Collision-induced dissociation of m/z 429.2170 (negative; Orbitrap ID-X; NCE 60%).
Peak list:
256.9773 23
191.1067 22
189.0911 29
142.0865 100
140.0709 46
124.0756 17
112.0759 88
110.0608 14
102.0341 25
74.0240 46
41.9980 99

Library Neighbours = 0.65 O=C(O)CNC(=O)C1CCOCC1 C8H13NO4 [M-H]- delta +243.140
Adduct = [M-H]-
Formula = C27H30N2O3
Groups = alcohol; urea; benzene ring
Smiles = O=C(NCC(O)(c1ccccc1)C1CCOCC1)NC(c1ccccc1)c1ccccc1
